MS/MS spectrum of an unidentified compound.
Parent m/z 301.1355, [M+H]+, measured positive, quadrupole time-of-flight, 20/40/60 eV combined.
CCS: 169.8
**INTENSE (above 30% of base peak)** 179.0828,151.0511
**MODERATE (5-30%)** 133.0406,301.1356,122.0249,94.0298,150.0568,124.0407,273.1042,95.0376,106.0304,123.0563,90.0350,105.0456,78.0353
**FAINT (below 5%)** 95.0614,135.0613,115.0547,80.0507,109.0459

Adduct [M+H]+ -> M = 301.1355 - 1.0073 = 300.1282 Da
34 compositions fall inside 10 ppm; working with C17H17FN2O2 (+2.7 ppm; RDBE 10).
Fragments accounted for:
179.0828 C9H11N2O2+, loss of C8H7F
151.0511 C7H7N2O2+, loss of C10H11F
150.0568 C8H8NO2+, loss of C9H10FN
124.0407 C6H6NO2+, loss of C11H12FN
122.0249 C6H4NO2+, loss of C11H14FN
Substructures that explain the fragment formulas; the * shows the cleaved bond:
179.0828 *CN(*)C(=O)c1ccc(OCC)nc1
150.0568 *C(=O)c1ccc(OCC)nc1
124.0407 *Oc1ccc(C(*)=O)cn1
122.0249 *Oc1ccc(C(*)=O)cn1
In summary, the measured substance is CCOc1ccc(C(=O)N2CCC2c2ccc(F)cc2)cn1, of composition C17H17FN2O2.
